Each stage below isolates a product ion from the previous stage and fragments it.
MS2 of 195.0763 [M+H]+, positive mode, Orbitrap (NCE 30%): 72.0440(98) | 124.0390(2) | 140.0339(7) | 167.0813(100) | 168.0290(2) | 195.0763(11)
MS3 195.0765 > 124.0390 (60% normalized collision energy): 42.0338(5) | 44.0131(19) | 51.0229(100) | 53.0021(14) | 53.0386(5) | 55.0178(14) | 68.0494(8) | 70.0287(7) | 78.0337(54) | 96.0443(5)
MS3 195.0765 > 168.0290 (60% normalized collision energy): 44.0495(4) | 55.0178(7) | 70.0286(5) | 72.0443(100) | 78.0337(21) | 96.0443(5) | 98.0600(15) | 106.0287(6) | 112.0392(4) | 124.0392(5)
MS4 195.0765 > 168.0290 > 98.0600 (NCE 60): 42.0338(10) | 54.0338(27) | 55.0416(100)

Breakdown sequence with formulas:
C9H11N2O3+ -(C3H5NO)-> C6H6NO2+
FORMULA	C9H10N2O3
SMILES	C(=O)(c1ccc(C(=O)O)nc1)N(C)C
